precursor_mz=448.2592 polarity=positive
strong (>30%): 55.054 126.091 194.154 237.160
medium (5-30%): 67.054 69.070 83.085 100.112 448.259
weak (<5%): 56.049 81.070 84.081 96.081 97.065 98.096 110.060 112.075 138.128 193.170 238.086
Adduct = [M+H]+
Neutral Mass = 447.2522
Candidate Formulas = C27H33N3O3 (-0.6 ppm), C18H35FN7O3P (-0.8 ppm), C24H40ClF2NS (-4.2 ppm); 45 CHNOPSFCl formulas within 5 ppm
Formula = C27H33N3O3
Rdbe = 13
Smiles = C1CC(C)CCN1C(=O)C1CCN(C(=O)Nc2cccc(-c3ccc4c(c3)CCO4)c2)CC1
Instrument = Orbitrap ID-X, MSn scans merged into one pseudo-MS2
Collision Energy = merged NCE 15/20/30/40/60
